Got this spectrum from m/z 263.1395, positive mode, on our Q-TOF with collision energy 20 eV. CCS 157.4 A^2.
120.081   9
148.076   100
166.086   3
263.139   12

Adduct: [M+H]+
Candidate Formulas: C14H18N2O3 (+1.8 ppm), C12H15FN6 (-7.6 ppm), C7H15FN8O2 (+7.7 ppm), C14H21ClF2 (+8.5 ppm); 13 CHNOPSFCl formulas within 10 ppm
Formula: C14H18N2O3
Precursor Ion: C14H19N2O3+
Fragments: 148.076 C9H10NO+, 120.081 C8H10N+
Smiles: O=C(O)C1CCCN1C(=O)CCCc1ccccn1
Name: 1-[4-(pyridin-2-yl)butanoyl]pyrrolidine-2-carboxylic acid
